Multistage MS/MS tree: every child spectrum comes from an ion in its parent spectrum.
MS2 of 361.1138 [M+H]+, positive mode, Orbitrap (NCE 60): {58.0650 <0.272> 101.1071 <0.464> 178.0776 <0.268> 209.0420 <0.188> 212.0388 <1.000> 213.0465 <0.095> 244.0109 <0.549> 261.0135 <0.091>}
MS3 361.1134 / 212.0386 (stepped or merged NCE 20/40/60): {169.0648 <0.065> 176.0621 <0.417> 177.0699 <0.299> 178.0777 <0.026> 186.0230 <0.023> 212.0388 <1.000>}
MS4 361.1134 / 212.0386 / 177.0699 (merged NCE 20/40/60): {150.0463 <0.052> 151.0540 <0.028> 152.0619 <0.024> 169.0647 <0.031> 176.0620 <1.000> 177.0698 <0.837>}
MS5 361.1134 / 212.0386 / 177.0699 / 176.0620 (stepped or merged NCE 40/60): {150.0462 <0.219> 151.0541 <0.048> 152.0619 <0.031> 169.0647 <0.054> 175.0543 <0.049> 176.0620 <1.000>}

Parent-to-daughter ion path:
C19H22ClN2OS+, minus C5H13N2OS gives C14H9Cl+, minus Cl gives C14H9+, minus H gives C14H8+
Deduce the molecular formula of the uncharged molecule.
C19H21ClN2OS
SMILES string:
CN1CCN(C2Cc3ccccc3[S+]([O-])c3ccc(Cl)cc32)CC1
Annotated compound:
1-(8-chloro-5-oxido-10,11-dihydrodibenzo[b,f]thiepin-10-yl)-4-methylpiperazine
